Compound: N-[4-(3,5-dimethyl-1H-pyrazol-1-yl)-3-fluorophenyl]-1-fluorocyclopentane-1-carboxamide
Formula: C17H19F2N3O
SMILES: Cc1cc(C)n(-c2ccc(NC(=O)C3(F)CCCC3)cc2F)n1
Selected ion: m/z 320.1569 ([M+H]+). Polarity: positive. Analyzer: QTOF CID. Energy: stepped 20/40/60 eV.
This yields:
- MINOR (up to 5%): 233.0922	192.0586	190.0926	176.0386	163.0680
- MODERATE (5 to 30%): 300.1521 [C17H19FN3O+]	232.0931	149.0633	148.0566	95.0499 [C6H7O+]
- MAJOR (over 30%): 320.1583 [C17H20F2N3O+]	272.1566
CCS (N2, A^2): 181.6
